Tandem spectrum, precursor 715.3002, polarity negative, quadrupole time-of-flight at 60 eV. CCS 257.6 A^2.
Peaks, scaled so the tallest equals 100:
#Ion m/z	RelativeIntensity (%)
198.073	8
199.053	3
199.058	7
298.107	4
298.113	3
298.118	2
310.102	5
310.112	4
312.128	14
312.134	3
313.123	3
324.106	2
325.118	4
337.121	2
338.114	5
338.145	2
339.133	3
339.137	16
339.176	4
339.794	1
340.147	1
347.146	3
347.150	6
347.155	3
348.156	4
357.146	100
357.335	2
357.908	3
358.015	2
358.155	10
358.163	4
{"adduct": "[2M-H]-", "formula": "C20H18N6O", "rdbe": "15", "smiles": "C(=O)(Nc1ccccc1-c1nc(C)c[nH]1)c1ccc(-n2cncn2)c(C)c1"}
